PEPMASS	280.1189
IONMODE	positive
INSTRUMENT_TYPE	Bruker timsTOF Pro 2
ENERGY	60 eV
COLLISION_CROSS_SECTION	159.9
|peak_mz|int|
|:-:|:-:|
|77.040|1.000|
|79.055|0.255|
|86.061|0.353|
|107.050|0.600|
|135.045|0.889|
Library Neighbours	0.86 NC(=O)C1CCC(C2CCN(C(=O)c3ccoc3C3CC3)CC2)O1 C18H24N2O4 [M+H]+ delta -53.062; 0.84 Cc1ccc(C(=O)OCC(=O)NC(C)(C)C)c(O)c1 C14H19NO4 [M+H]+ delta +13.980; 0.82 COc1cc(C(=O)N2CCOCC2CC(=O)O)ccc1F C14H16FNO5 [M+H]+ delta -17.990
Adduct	[M+H]+
Candidate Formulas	C15H13N5O (-1.4 ppm), C14H17NO5 (+3.4 ppm), C8H18N5O4P (+7.1 ppm), C9H17F4NO4 (+8.1 ppm); 20 CHNOPSFCl formulas within 10 ppm
Formula	C14H17NO5
Fragments	135.045 C8H7O2+; 107.050 C7H7O+; 77.040 C6H5+
Diagnostic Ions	77.040 = phenyl
Smiles	Cc1ccc(C(=O)N2CCOCC2CC(=O)O)c(O)c1
